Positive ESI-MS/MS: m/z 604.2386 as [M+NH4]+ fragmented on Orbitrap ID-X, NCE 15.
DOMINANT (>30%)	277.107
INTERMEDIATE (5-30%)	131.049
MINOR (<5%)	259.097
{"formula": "C30H34O12", "fragments": "277.107 C15H17O5+, 131.049 C9H7O+", "rdbe": "14", "class": "Cinnamic acid esters", "smiles": "CC1OC(OCC2OC(OC(=O)C=Cc3ccccc3)C(O)C(O)C2O)C(O)C(OC(=O)C=Cc2ccccc2)C1O"}
